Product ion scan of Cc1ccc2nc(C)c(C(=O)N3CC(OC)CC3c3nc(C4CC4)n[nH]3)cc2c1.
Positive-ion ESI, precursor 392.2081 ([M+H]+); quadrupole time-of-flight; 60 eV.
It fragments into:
156.0813, 100 <C11H10N+> | 129.0705, 30 | 141.0578, 13 <C10H7N+> | 116.0510, 11 | 128.0615, 11 | 115.0547, 9 | 184.0767, 8 <C12H10NO+> | 154.0659, 7 <C11H8N+> | 127.0547, 4 <C10H7+> | 186.0926, 3 <C12H12NO+> | 158.0969, 3 <C11H12N+> | 140.0503, 2 <C10H6N+>
